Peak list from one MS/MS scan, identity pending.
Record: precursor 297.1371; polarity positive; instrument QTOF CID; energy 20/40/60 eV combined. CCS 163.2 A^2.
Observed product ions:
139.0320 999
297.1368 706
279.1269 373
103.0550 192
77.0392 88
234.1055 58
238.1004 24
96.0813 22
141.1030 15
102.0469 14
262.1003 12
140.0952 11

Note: [M+H]+ assumed; M = 297.1371 - 1.0073 = 296.1298 Da.
With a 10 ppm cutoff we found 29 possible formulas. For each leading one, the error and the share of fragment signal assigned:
C10H18F2N4O4 +0.7 ppm, 84%
C11H22FN2O4P -1.0 ppm, 63%
C15H21ClN2O2 +2.3 ppm, 99%
Preferred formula C15H21ClN2O2 -- +2.3 ppm, RDBE 6, strongest fragment support.
Annotated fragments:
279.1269 C15H20ClN2O+, loss of water (H2O)
234.1055 C14H17ClN+, loss of CH5NO2
139.0320 C8H8Cl+, loss of C7H14N2O2
103.0550 C8H7+, loss of C7H15ClN2O2
77.0392 C6H5+, loss of C9H17ClN2O2; phenyl
The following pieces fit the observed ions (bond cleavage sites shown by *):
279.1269 *C1(CC(N)=O)CCCN(Cc2c(C)cccc2Cl)C1
234.1055 *CC1(*)CCCN(Cc2c(C)cccc2Cl)C1
139.0320 *Cc1c(C)cccc1Cl
103.0550 *Cc1c(*)cccc1C
Result: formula C15H21ClN2O2, SMILES Cc1cccc(Cl)c1CN1CCCC(O)(CC(N)=O)C1
